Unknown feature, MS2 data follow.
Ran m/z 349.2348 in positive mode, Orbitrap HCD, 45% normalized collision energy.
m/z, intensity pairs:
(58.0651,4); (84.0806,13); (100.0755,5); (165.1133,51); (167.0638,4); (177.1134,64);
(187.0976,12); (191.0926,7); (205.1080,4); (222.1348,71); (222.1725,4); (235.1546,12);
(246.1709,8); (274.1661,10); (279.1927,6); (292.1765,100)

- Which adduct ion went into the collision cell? [M+H]+
- State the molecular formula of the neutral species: C17H28N6O2
- Groups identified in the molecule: amide, tertiary amine, aniline nitrogen, piperazine, pyrimidine
- Suggested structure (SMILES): CCCC(=O)NCC(=O)Nc1c(C)nc(N2CCN(C)CC2)nc1C
